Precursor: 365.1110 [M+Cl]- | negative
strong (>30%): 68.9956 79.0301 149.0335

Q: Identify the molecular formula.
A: C13H17F3N6O
Q: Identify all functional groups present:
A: urea, pyrazole, trifluoromethyl
Q: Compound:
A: 3-(3-ethyl-1-methyl-1H-pyrazol-4-yl)-1-{[1-methyl-3-(trifluoromethyl)-1H-pyrazol-5-yl]methyl}urea
Q: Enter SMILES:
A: CCc1nn(C)cc1NC(=O)NCc1cc(C(F)(F)F)nn1C
Q: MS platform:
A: Orbitrap ID-X
Q: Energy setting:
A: NCE 60%
